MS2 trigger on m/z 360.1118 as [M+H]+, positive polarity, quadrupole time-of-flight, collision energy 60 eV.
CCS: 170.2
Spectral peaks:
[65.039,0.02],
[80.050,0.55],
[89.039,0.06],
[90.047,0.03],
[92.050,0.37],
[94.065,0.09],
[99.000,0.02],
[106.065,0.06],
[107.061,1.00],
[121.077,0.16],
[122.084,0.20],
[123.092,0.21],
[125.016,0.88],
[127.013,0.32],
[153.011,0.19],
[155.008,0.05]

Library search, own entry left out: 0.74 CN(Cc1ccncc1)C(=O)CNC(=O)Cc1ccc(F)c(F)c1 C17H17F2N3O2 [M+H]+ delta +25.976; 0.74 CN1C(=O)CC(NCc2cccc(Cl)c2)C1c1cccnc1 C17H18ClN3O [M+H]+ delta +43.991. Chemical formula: C18H18ClN3O3. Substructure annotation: amide; benzene ring; pyridine; aryl chloride. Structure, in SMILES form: CN(Cc1ccncc1)C(=O)CNC(=O)C1Cc2cc(Cl)ccc2O1. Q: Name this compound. 2-[(5-chloro-2,3-dihydro-1-benzofuran-2-yl)formamido]-N-methyl-N-[(pyridin-4-yl)methyl]acetamide.
